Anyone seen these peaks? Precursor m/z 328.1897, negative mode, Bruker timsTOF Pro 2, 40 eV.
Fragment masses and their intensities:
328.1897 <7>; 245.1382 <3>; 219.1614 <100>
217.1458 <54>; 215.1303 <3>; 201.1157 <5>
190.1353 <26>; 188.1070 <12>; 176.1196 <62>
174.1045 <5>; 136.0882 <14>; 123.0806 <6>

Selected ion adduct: [M-H]-
Possible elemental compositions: C16H23N7O (+1.7 ppm), C18H32ClNS (+7.8 ppm), C16H28FN3OS (+9.9 ppm); 24 CHNOPSFCl formulas within 10 ppm
Which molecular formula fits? C16H23N7O
What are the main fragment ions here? 219.1614 C12H19N4-, 217.1458 C12H17N4-, 190.1353 C11H16N3-, 176.1196 C10H14N3-, 136.0882 C7H10N3-
Substructure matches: amide; pyrrolidine
Can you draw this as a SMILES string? CC(C)c1n[nH]c(C2CN(C(=O)c3cnnn3C)CC2C2CC2)n1
